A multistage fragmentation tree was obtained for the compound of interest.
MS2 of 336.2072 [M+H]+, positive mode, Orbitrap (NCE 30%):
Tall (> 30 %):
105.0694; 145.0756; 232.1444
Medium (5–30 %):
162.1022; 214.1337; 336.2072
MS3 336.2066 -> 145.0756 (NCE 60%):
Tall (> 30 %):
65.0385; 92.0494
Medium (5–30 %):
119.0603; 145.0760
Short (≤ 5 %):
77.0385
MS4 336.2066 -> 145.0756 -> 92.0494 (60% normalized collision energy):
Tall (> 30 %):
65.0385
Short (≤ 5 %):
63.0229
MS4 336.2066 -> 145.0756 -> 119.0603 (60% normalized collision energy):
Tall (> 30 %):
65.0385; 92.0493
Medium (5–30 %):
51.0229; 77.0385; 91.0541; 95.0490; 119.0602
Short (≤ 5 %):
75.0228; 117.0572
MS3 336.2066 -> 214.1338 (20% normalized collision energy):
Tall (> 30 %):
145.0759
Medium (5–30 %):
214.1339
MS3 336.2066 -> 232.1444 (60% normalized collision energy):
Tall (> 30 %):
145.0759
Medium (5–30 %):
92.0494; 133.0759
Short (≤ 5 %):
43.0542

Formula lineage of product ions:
C21H26N3O+ -(C12H17NO)-> C9H9N2+ -(C3H3N)-> C6H6N+
C21H26N3O+ -(C12H17NO)-> C9H9N2+ -(C2H2)-> C7H7N2+
C21H26N3O+ -(C8H10O)-> C13H16N3+
C21H26N3O+ -(C8H8)-> C13H18N3O+
1. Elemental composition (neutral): C21H25N3O
2. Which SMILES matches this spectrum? CC(C)C(=O)NCCc1nc2ccccc2n1C(C)c1ccccc1
